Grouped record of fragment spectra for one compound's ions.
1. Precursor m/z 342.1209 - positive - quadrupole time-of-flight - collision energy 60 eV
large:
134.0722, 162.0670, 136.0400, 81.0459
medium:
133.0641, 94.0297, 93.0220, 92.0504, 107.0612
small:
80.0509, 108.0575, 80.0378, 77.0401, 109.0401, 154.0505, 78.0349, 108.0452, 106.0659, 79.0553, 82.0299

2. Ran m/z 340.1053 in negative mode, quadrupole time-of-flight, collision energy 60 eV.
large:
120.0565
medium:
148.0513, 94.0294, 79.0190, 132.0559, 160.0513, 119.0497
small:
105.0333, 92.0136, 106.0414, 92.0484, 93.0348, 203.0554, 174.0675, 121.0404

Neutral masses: 341.1136 from 342.1209 as [M+H]+, 341.1126 from 340.1053 as [M-H]-.
1. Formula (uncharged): C16H15N5O4
2. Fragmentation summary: from the [M-H]- precursor, 160.0513 C8H6N3O-, 148.0513 C7H6N3O-, 132.0559 C7H6N3-, 120.0565 C6H6N3-, 94.0294 C5H4NO-
3. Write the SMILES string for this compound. COC(=O)c1ccc(C(=O)NCCc2nnc(-c3ccco3)[nH]2)nc1
